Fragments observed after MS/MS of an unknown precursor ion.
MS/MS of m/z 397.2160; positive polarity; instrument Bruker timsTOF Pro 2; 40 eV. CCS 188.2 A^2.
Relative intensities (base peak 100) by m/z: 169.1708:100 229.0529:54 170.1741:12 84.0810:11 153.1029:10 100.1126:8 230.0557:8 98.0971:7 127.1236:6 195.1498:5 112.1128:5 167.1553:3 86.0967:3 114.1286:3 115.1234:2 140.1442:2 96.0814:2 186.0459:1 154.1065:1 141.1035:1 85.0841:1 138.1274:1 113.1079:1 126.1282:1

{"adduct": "[M+H]+", "precursor_ion": "C21H26FN6O+", "fragments": "229.0529 C11H6FN4O+; 195.1498 C11H19N2O+; 169.1708 C10H21N2+; 153.1029 C8H13N2O+; 127.1236 C7H15N2+; 100.1126 C6H14N+; 98.0971 C6H12N+; 84.0810 C5H10N+", "formula": "C21H25FN6O", "smiles": "O=C(Nc1ccn(-c2cccc(F)c2C#N)n1)N1CCN(C2CCC2)CC(C)C1"}
